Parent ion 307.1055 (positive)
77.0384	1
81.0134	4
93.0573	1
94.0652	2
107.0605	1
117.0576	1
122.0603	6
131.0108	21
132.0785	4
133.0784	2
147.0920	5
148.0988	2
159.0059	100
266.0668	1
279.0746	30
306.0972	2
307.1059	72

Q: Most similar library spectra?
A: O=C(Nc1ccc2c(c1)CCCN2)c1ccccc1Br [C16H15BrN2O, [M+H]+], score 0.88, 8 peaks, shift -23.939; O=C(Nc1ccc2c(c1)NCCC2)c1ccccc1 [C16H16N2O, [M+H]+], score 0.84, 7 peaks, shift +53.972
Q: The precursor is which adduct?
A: [M+H]+
Q: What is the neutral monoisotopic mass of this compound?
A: 306.0980
Q: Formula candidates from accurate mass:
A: C12H19ClN2O5 (-0.1 ppm), C16H13F3N2O (+0.7 ppm), C10H15F5N2O3 (-6.7 ppm); 53 CHNOPSFCl formulas within 10 ppm
Q: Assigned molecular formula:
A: C16H13F3N2O
Q: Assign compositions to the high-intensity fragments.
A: 279.0746 C14H10F3N2O+; 159.0059 C7H2F3O+; 147.0920 C9H11N2+; 131.0108 C6H2F3+
Q: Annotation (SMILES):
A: O=C(Nc1ccc2c(c1)CCCN2)c1ccc(F)c(F)c1F
Q: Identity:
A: 2,3,4-trifluoro-N-(1,2,3,4-tetrahydroquinolin-6-yl)benzamide
Q: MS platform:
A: Bruker timsTOF Pro 2
Q: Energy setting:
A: stepped 20/40/60 eV
Q: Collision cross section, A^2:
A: 175.4
